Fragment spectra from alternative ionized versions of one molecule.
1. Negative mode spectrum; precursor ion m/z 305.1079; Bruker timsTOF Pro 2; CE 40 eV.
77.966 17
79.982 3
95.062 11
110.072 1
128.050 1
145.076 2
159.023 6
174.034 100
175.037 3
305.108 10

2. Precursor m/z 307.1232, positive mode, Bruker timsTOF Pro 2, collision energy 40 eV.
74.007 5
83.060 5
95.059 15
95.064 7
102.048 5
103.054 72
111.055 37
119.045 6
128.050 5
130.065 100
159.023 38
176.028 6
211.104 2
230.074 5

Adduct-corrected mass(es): 306.1152 from 305.1079 as [M-H]-, 306.1159 from 307.1232 as [M+H]+.
Question: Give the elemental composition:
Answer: C14H18N4O2S
Question: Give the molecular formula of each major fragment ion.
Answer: from the [M+H]+ precursor, 130.065 C9H8N+, 103.054 C8H7+, 102.048 C8H6+, 95.059 C5H7N2+, 83.060 C4H7N2+
Question: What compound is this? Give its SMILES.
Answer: Cc1cnn(C)c1S(=O)(=O)NC1Cc2ccccc2C1N
